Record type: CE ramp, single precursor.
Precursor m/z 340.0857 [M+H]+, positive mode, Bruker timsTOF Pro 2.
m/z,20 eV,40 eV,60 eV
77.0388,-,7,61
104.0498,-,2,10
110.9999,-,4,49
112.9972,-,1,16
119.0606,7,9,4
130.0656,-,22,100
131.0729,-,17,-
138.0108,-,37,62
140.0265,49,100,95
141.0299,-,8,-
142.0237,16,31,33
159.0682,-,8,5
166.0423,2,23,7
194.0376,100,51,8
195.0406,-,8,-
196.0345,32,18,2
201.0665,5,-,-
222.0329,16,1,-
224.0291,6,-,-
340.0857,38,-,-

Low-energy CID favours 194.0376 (C10H9ClNO+), whereas high-energy CID favours 130.0656 (C9H8N+).
1. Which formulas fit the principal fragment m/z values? 194.0376 C10H9ClNO+; 166.0423 C9H9ClN+; 140.0265 C7H7ClN+; 138.0108 C7H5ClN+; 131.0729 C9H9N+; 130.0656 C9H8N+; 110.9999 C6H4Cl+; 104.0498 C7H6N+
2. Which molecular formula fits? C18H14ClN3O2
3. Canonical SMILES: O=C1CC(c2nc(-c3ccccc3)no2)CN1c1ccccc1Cl
